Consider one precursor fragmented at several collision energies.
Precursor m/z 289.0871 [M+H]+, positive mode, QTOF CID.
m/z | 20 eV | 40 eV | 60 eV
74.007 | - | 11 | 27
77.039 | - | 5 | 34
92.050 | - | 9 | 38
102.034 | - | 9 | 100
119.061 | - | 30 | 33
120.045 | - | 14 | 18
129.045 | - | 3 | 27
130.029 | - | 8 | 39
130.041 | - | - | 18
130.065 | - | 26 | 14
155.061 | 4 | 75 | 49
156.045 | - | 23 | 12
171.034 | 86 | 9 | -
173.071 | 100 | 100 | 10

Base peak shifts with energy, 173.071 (C10H9N2O+) first, then 102.034 (C7H4N+) at the top of the ramp.
1. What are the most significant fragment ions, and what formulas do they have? 173.071 C10H9N2O+; 171.034 C5H7N4OS+; 156.045 C10H6NO+; 155.061 C10H7N2+; 130.065 C9H8N+; 130.029 C8H4NO+; 129.045 C8H5N2+; 120.045 C7H6NO+
2. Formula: C12H12N6OS
3. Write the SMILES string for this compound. Cn1nnnc1SCCC(=O)Nc1ccccc1C#N
